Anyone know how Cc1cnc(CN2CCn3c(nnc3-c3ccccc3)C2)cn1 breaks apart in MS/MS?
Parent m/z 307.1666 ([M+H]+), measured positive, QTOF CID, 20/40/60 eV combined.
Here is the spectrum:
Big peaks [>30%]: 104.050; 199.098 [C11H11N4+]; 200.106 [C11H12N4+]; 307.167 [C17H19N6+] | Mid-size peaks [5-30%]: 80.050; 107.061 [C6H7N2+]; 158.072 [C9H8N3+]; 172.086 [C10H10N3+]; 185.082 [C10H9N4+] | Small peaks [<5%]: 77.039 [C6H5+]; 109.076 [C6H9N2+]; 117.057; 133.076 [C8H9N2+]; 149.095 [C8H11N3+]; 150.103 [C8H12N3+]
